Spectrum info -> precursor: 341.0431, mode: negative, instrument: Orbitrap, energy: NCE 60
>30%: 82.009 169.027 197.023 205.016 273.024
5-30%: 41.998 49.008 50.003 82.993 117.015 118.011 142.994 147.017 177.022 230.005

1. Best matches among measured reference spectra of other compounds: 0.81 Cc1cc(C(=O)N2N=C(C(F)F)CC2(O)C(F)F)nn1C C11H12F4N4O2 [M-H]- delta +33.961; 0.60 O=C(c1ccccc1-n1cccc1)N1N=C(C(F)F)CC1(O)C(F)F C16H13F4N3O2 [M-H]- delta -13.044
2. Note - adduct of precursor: [M-H]-
3. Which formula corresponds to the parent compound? C11H11ClF4N4O2
4. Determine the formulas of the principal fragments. 147.017 C5H2F3N2-, 50.003 C3N-, 41.998 CNO-
5. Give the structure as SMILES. Cc1c(Cl)c(C(=O)N2N=C(C(F)F)CC2(O)C(F)F)nn1C
